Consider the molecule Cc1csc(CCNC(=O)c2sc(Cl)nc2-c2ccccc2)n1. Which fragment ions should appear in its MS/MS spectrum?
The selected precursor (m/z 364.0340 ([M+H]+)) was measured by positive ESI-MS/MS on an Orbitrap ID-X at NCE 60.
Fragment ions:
44.9794;27 73.0106;124
89.0386;20 126.0372;999[C6H8NS+]
133.0107;147 150.0106;53
159.0139;112[C9H5NS+] 161.0057;244
166.9719;28 186.0011;35[C10H4NOS+]
187.0087;22 193.9827;90[C9H5ClNS+]
221.9777;470[C10H5ClNOS+]
